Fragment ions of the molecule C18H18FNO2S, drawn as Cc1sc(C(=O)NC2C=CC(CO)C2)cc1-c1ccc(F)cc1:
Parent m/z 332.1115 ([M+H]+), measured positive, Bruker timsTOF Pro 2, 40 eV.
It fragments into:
S (over 30%): 79.055 [C6H7+] / 193.049 [C11H10FS+] / 219.028 [C12H8FOS+]
M (5 to 30%): 77.039 [C6H5+] / 159.062 / 160.071 / 236.055 [C12H11FNOS+]
CCS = 182.1
